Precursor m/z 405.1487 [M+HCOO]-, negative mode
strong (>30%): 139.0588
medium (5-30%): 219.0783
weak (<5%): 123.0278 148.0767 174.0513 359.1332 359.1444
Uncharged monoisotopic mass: 360.1508. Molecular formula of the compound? C19H24N2O3S. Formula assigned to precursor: C20H25N2O5S-. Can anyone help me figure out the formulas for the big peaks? 359.1444 C19H23N2O3S-, 219.0783 C11H11N2O3-, 139.0588 C8H11S-. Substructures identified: amide, piperidine, furan, thiophene. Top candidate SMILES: CC(C)(C)c1ccc(C(=O)NC2CCN(C(=O)c3ccoc3)CC2)s1. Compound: 5-tert-butyl-N-[1-(furan-3-carbonyl)piperidin-4-yl]thiophene-2-carboxamide. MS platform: Bruker timsTOF Pro 2. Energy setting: 40 eV. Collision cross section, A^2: 207.4.
